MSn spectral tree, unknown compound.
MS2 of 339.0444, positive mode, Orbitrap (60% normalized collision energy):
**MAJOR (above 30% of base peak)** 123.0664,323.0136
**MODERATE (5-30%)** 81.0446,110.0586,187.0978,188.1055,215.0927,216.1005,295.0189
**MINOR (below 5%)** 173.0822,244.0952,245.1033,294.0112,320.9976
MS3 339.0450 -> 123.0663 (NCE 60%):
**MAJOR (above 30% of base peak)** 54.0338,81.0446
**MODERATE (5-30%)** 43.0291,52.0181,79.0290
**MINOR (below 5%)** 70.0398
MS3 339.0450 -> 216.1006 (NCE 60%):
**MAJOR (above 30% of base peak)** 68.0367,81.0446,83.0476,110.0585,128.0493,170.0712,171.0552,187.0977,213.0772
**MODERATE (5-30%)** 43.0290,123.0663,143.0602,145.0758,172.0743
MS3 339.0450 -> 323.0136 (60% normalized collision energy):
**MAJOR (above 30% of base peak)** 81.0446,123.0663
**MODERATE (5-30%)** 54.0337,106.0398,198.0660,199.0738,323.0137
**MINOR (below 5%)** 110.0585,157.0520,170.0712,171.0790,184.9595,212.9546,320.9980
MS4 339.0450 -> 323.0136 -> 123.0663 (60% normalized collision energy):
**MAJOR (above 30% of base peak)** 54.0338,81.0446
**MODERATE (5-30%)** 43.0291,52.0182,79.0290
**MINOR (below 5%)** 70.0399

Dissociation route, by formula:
C13H16BrN4O2+ -(C8H9BrO2)-> C5H7N4+
C13H16BrN4O2+ -(C2H4BrO)-> C11H12N4O+
C13H16BrN4O2+ -(CH4)-> C12H12BrN4O2+ -(C7H5BrO2)-> C5H7N4+
1. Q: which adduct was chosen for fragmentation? [M+H]+
2. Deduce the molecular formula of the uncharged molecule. C13H15BrN4O2
3. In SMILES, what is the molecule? COc1cc(Cc2cnc(N)nc2N)cc(Br)c1OC
